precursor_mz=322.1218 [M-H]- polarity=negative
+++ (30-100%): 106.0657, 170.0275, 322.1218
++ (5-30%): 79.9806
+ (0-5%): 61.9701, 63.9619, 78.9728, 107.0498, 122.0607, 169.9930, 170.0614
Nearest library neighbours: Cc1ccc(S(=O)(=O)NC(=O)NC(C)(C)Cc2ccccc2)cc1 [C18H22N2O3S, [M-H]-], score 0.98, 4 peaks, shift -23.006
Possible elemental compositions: C16H22NO4P (+1.3 ppm), C15H24ClF2NS (+1.5 ppm), C7H20ClF2N7O3 (+2.0 ppm), C15H18FN3O4 (+2.9 ppm), C15H21N3O3S (-4.0 ppm); 22 CHNOPSFCl formulas within 5 ppm
Elemental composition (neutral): C15H21N3O3S
Assign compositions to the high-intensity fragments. 170.0275 C7H8NO2S-; 106.0657 C7H8N-; 79.9806 H2NO2S-; 78.9728 HNO2S-
Which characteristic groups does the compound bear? sulfonamide; urea; benzene ring; pyrrolidine
Suggested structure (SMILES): Cc1ccc(S(=O)(=O)NC(=O)NN2CC3CCCC3C2)cc1
Compound: gliclazide
MS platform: Orbitrap ID-X
Collision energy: merged NCE 20/30/60
